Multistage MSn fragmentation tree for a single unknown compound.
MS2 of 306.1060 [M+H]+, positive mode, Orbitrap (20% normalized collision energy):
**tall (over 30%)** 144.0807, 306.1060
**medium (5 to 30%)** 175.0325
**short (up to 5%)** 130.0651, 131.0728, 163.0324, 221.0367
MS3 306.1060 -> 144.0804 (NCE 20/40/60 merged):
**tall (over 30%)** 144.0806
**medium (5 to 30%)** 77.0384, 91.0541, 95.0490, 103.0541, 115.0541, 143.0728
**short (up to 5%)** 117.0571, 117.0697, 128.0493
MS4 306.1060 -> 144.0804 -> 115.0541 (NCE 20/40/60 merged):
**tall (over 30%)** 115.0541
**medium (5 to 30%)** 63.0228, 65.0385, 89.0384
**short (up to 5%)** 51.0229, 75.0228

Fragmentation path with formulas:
C18H16N3S+ -(C8H6N2S)-> C10H10N+ -(CH3N)-> C9H7+
1. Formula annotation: C18H15N3S
2. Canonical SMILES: Cc1cc2ccccc2n1Cc1nnc(-c2ccccc2)s1
